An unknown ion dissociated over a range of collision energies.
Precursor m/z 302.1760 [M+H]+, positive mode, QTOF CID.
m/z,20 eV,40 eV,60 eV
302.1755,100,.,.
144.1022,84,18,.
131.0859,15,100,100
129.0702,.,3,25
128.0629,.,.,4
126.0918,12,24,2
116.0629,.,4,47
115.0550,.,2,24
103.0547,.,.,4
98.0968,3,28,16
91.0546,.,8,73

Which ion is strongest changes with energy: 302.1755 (C18H24NO3+) at the low end, 131.0859 (C10H11+) at the high end.
1. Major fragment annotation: 144.1022 C7H14NO2+; 131.0859 C10H11+; 129.0702 C10H9+; 126.0918 C7H12NO+; 116.0629 C9H8+; 115.0550 C9H7+; 98.0968 C6H12N+; 91.0546 C7H7+
2. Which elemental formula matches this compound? C18H23NO3
3. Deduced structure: C(=O)(O)C1CCC(C)N(C(=O)Cc2ccc3c(c2)CCC3)C1
